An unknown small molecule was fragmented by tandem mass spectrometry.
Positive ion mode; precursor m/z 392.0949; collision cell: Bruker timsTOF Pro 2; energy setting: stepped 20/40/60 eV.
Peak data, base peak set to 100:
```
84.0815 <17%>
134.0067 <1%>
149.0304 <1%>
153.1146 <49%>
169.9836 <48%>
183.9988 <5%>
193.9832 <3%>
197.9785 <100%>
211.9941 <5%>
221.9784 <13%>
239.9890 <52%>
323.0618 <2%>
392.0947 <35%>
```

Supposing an [M+H]+ ion, M works out to 392.0949 - 1.0073 = 391.0876 Da.
157 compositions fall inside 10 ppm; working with C17H18ClN5O2S (+1.7 ppm; RDBE 11).
Formulas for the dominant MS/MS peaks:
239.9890 C10H7ClNO2S+, loss of C7H12N4
221.9784 C10H5ClNOS+, loss of C7H14N4O
211.9941 C9H7ClNOS+, loss of C8H12N4O
197.9785 C8H5ClNOS+, loss of C9H14N4O
169.9836 C7H5ClNS+, loss of C10H14N4O2
153.1146 C7H13N4+, loss of C10H6ClNO2S
84.0815 C5H10N+, loss of C12H9ClN4O2S; tetrahydropyridinium (piperidine type)
Product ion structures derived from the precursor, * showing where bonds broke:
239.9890 *C(=O)CC1Sc2ccc(Cl)cc2NC1=O
211.9941 *CC1Sc2ccc(Cl)cc2NC1=O
197.9785 *C1Sc2ccc(Cl)cc2NC1=O
153.1146 *N1CCC(n2cncn2)CC1
Compound: 6-chloro-2-{2-oxo-2-[4-(1H-1,2,4-triazol-1-yl)piperidin-1-yl]ethyl}-3,4-dihydro-2H-1,4-benzothiazin-3-one. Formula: C17H18ClN5O2S. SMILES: O=C1Nc2cc(Cl)ccc2SC1CC(=O)N1CCC(n2cncn2)CC1.
